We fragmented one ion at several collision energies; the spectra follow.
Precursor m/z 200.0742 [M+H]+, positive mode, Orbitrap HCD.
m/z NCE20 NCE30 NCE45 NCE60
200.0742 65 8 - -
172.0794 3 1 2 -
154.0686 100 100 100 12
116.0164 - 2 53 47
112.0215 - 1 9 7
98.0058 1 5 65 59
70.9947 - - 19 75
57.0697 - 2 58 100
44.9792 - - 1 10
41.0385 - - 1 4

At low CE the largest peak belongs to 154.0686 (C8H12NS+); by high CE, 57.0697 (C4H9+) is largest.
Annotated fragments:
154.0686 C8H12NS+; 116.0164 C4H6NOS+; 98.0058 C4H4NS+; 57.0697 C4H9+
Identify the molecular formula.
C9H13NO2S
In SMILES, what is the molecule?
CC(C)(C)c1nc(CC(=O)O)cs1
